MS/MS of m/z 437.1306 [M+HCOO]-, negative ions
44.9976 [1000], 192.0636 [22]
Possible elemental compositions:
C26H17FN2O (-0.2 ppm), C20H25ClN2O2S (-0.3 ppm), C16H24O11 (+1.4 ppm), C15H19F3N4O5 (+4.2 ppm); 77 CHNOPSFCl formulas within 5 ppm
What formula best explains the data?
C20H25ClN2O2S
Can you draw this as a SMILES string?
N(CC1(c2ccc(C(C)O)s2)CCCC1)C(=O)NCc1ccc(Cl)cc1
Which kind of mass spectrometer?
Orbitrap ID-X
Collision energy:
NCE 60
